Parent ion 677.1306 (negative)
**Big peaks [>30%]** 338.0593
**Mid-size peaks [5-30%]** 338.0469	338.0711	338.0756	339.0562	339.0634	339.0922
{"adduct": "[2M-H]-", "formula": "C17H13N3O3S", "precursor_ion": "C34H25N6O6S2-", "instrument": "Bruker timsTOF Pro 2", "collision_energy": "20 eV", "ccs": "234.7"}
